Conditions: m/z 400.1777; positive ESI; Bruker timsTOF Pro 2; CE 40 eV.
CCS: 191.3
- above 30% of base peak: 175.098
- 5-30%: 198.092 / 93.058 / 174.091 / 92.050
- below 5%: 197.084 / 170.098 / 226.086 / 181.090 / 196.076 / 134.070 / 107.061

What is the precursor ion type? [M+H]+
MONOISOTOPIC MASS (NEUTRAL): 399.1695
What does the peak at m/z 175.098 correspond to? C9H11N4+
Determine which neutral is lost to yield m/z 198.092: C10H10N4O
Proposed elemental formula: C23H21N5O2
Which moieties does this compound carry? amide; benzene ring; pyridine
Assigned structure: Cc1n[nH]c(-c2ccc(NC(=O)Cc3cccc(OCc4cccnc4)c3)cc2)n1
Proposed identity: N-[4-(3-methyl-1H-1,2,4-triazol-5-yl)phenyl]-2-{3-[(pyridin-3-yl)methoxy]phenyl}acetamide
